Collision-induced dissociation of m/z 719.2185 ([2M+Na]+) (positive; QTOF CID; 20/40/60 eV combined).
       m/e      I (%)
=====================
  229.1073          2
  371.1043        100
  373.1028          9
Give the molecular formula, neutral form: C17H20N2O4S
